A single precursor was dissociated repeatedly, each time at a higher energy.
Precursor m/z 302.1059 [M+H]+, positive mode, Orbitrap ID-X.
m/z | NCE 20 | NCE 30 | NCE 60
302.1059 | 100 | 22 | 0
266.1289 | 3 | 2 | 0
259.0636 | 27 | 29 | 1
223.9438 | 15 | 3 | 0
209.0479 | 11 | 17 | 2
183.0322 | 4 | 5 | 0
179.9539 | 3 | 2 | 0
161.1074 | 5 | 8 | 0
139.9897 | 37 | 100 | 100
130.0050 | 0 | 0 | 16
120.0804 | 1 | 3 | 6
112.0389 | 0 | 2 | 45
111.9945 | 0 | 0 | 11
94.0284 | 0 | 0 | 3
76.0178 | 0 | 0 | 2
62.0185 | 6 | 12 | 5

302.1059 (C16H17ClN3O+) rules the low-energy spectrum, and 139.9897 (C6H3ClNO+) rules the high-energy one.
- Assigned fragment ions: 259.0636 C14H12ClN2O+, 209.0479 C10H10ClN2O+, 139.9897 C6H3ClNO+, 111.9945 C5H3ClN+
- Which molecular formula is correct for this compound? C16H16ClN3O
- Give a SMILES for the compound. O=C(c1cccnc1Cl)N1CCN(c2ccccc2)CC1
- Name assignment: 1-(2-CHLORONICOTINOYL)-4-PHENYLPIPERAZINE
